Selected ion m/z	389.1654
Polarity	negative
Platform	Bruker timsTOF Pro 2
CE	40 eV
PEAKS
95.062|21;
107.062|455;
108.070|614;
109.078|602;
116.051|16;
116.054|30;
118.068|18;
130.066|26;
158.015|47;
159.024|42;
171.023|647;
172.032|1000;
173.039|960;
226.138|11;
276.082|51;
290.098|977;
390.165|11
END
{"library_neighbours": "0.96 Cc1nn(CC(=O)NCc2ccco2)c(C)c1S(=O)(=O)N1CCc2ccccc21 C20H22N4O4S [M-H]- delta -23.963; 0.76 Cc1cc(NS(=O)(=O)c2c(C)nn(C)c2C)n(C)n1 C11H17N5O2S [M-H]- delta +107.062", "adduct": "[M-H]-", "neutral_mass": "390.1726", "formula": "C19H26N4O3S", "groups": "amide, aniline nitrogen, sulfonamide, benzene ring, pyrazole", "smiles": "CCC(C)NC(=O)Cn1nc(C)c(S(=O)(=O)N2CCc3ccccc32)c1C"}
